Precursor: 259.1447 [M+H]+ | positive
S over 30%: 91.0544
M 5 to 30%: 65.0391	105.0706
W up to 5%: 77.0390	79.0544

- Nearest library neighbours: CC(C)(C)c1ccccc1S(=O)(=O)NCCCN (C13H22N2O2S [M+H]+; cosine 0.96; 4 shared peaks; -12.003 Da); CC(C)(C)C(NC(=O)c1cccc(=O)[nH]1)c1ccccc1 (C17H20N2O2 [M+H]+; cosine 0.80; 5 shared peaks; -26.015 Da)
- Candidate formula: C15H18N2O2
- Fragment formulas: 105.0706 C8H9+; 91.0544 C7H7+
- Hallmark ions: 91.0544 = benzyl/tropylium; 77.0390 = phenyl
- In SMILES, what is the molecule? CC(C)C(CC(=O)Nc1cnoc1)c1ccccc1
- Instrument: Bruker timsTOF Pro 2
- CE: 60 eV
- Collision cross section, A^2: 162.8
